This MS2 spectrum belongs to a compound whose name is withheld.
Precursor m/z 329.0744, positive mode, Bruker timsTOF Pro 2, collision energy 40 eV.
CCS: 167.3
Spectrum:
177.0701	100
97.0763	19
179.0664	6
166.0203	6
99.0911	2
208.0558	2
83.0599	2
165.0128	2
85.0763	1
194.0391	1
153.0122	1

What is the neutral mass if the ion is [M+H]+? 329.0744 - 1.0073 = 328.0671 Da.
Entry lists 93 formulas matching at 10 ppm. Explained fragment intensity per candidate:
C10H10F2N8OS +1.5 ppm, 100%
C12H16N4O3S2 +2.3 ppm, 100%
C17H13FN2O2S -3.2 ppm, 100%
C17H10F2N2O3 +3.6 ppm, 100%
C10H13N6O5P -4.2 ppm, 100%
In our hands C12H16N4O3S2 and C17H10F2N2O3 covered the product ions equally; we went with C12H16N4O3S2 (+2.3 ppm, RDBE 7).
What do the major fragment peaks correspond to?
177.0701 C6H13N2O2S+, loss of C6H4N2OS
166.0203 C7H6N2OS+, loss of C5H11N2O2S
97.0763 C5H9N2+, loss of C7H8N2O3S2
Fragmentation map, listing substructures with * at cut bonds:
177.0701 *CN1CCN(S(C)(=O)=O)CC1
166.0203 *Cc1nc2ccsc2c(=O)[nH]1
97.0763 *CN1CCN(*)CC1
What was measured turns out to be CS(=O)(=O)N1CCN(Cc2nc3ccsc3c(=O)[nH]2)CC1, i.e. C12H16N4O3S2.
